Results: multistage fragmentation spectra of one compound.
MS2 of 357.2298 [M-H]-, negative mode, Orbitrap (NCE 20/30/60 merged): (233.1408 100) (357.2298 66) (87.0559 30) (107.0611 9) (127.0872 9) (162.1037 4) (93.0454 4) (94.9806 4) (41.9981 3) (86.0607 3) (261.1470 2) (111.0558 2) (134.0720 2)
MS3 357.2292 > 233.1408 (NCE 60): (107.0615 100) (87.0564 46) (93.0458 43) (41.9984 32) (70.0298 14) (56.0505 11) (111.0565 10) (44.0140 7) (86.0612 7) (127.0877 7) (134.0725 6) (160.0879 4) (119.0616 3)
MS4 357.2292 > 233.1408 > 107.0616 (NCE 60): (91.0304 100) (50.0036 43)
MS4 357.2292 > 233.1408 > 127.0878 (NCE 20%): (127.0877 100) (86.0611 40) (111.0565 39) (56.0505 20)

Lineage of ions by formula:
C20H29N4O2- -(C8H12O)-> C12H17N4O- -(C6H10N2O)-> C6H7N2-
C20H29N4O2- -(C8H12O)-> C12H17N4O- -(C6H6N2)-> C6H11N2O-
Question: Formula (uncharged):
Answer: C20H30N4O2
Question: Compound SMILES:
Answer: C1C(NC(=O)C(C)NC(=O)CC2CCCCC2)CCN1c1ccccn1
